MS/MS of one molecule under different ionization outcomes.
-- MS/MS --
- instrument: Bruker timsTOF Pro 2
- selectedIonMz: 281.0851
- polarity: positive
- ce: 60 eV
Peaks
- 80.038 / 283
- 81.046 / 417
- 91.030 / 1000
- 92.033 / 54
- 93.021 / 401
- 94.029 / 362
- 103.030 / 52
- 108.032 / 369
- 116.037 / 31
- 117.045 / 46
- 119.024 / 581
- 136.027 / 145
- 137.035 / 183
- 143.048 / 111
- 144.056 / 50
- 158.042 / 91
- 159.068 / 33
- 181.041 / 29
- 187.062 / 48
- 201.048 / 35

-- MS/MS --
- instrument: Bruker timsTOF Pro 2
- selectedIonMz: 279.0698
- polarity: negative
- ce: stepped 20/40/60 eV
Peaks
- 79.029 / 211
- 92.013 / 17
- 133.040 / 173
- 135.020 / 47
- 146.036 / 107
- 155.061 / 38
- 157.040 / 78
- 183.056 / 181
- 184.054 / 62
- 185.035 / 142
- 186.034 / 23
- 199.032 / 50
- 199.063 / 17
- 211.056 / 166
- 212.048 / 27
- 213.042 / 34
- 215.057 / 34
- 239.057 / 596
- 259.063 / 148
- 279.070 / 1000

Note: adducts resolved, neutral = 280.0778 from 281.0851 as [M+H]+; 280.0771 from 279.0698 as [M-H]-.
{"formula": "C12H10F2N4O2", "fragments": "from the [M+H]+ precursor, 137.035 C6H5N2O2+; 136.027 C6H4N2O2+; 119.024 C6H3N2O+; 108.032 C5H4N2O+; 94.029 C5H4NO+", "smiles": "c1(OCC(F)F)cccc(NC(=O)c2ccnnc2)n1"}
